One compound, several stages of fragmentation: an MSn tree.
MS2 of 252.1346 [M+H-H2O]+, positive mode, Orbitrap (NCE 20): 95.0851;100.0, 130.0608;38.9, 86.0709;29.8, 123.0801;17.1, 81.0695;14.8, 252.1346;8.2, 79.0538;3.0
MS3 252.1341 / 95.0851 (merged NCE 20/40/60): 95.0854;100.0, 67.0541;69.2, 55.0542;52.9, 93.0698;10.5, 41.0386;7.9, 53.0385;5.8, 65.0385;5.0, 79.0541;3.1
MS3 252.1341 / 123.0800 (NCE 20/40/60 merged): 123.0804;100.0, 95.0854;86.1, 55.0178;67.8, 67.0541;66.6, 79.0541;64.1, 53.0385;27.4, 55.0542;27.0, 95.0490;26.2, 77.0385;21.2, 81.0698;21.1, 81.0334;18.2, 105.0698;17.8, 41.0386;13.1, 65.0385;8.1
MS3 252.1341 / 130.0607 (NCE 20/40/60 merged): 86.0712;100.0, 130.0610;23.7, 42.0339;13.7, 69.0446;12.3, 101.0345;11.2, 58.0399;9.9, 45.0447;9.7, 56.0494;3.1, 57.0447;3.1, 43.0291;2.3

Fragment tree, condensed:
C12H18N3O3+, minus C5H7N3O3 gives C7H11+
C12H18N3O3+, minus C4H7N3O2 gives C8H11O+
C12H18N3O3+, minus C8H10O gives C4H8N3O2+
1. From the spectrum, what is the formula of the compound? C12H19N3O4
2. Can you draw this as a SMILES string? O=C(CC1(O)CCCCC1)NCCc1nc(=O)o[nH]1
